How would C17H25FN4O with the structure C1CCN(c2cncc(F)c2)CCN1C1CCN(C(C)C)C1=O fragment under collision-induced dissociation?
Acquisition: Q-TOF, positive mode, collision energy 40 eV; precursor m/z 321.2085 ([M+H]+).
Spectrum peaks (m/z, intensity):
medium (5-30%): 98.096 [C6H12N+], 139.067 [C7H8FN2+], 151.067 [C8H8FN2+], 155.118 [C8H15N2O+], 155.155 [C9H19N2+], 165.082 [C9H10FN2+], 169.133 [C9H17N2O+], 193.101, 194.109 [C10H13FN3+]
strong (>30%): 72.081 [C4H10N+], 84.081 [C5H10N+], 86.097 [C5H12N+], 125.051 [C6H6FN2+], 153.082 [C8H10FN2+], 183.149 [C10H19N2O+], 222.141 [C12H17FN3+]
Collision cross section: 173.8
